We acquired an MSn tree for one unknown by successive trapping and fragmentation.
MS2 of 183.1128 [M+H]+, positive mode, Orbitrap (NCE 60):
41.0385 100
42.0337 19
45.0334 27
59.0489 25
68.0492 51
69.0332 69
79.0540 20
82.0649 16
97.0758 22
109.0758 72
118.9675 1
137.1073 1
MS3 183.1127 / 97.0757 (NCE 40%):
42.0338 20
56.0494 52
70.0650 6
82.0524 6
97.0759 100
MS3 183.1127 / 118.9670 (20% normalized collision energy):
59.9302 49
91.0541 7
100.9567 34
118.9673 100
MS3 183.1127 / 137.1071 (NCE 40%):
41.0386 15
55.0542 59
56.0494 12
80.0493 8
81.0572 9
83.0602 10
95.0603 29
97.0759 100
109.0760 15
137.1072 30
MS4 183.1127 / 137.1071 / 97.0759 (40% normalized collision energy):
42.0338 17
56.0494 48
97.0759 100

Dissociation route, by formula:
C9H15N2O2+, minus C4H6O2 gives C5H9N2+
C9H15N2O2+, minus CH2O2 gives C8H13N2+, minus C3H4 gives C5H9N2+
Question: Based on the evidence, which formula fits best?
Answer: C9H14N2O2
Question: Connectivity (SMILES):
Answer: Cc1cc(C)n(CC(C)C(=O)O)n1
